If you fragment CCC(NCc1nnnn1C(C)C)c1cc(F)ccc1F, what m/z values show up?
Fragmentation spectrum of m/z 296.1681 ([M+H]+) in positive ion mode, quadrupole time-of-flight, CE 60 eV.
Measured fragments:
Abundant (above 30% of base peak): m/z 127.0358 [C7H5F2+]
Less abundant (5-30%): m/z 101.0201; 107.0297 [C7H4F+]
Low abundance (below 5%): m/z 71.0356 [CH3N4+]
Ion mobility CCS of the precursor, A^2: 166.2
